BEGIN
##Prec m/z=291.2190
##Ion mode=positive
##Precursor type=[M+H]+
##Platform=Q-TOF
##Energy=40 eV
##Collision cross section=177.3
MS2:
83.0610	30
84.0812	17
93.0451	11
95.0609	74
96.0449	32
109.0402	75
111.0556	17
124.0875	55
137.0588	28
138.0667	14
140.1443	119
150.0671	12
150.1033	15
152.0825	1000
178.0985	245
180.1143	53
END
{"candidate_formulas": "C13H27FN4O2 (-0.3 ppm), C15H31ClN2O (-2.6 ppm), C16H26N4O (+3.7 ppm); 8 CHNOPSFCl formulas within 10 ppm", "formula": "C16H26N4O", "fragments": "178.0985 C9H12N3O+, 152.0825 C7H10N3O+, 140.1443 C9H18N+", "groups": "methoxy, tertiary amine, piperazine, pyrimidine", "smiles": "COc1ccnc(N2CCN(CCC3CCCC3)CC2)n1"}
